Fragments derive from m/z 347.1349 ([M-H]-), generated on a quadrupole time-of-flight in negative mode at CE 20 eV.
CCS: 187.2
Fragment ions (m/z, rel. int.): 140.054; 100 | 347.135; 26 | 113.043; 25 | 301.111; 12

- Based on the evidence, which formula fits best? C17H21FN4OS
- Give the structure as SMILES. CC(C)(C)c1ncsc1C(=O)NC1CCN(c2ncccc2F)C1
